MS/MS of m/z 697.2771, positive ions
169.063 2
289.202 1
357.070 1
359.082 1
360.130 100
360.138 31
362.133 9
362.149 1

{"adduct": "[2M+Na]+", "neutral_mass": "337.1426", "formula": "C19H19N3O3", "smiles": "O=C(CCNC(=O)C1=Cc2ccccc2OC1)NCc1ccncc1", "name": "3-[(2H-chromen-3-yl)formamido]-N-[(pyridin-4-yl)methyl]propanamide", "instrument": "Bruker timsTOF Pro 2", "collision_energy": "40 eV", "ccs": "254.2"}
